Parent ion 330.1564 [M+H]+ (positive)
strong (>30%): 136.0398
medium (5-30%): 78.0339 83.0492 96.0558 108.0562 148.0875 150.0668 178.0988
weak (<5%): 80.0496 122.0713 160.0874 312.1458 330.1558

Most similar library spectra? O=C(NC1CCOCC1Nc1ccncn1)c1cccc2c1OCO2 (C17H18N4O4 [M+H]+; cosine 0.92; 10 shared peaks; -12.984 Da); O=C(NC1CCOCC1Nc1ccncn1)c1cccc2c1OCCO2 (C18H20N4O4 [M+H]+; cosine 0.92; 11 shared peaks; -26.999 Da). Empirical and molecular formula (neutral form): C16H19N5O3. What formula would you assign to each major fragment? 178.0988 C9H12N3O+; 136.0398 C7H6NO2+; 96.0558 C4H6N3+. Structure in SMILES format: COc1ncccc1C(=O)NC1CCOCC1Nc1ccncn1. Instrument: Bruker timsTOF Pro 2. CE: 40 eV. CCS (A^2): 180.9.
